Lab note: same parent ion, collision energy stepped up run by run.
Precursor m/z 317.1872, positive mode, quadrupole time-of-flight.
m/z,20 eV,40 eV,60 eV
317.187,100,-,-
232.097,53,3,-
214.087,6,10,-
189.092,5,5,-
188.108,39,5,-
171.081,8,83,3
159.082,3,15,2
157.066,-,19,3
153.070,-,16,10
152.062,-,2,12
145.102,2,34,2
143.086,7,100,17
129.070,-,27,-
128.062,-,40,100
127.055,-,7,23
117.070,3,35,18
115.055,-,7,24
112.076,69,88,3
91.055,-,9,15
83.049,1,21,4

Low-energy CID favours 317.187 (C18H25N2O3+), whereas high-energy CID favours 128.062 (C10H8+).
1. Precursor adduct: [M+H]+
2. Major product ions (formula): 232.097 C13H14NO3+; 214.087 C13H12NO2+; 188.108 C12H14NO+; 171.081 C12H11O+; 159.082 C11H11O+; 157.066 C11H9O+; 153.070 C12H9+; 152.062 C12H8+
3. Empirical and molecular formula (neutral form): C18H24N2O3
4. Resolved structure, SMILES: CC1CCN(C(=O)N2CCC(c3ccccc3C(=O)O)CC2)C1
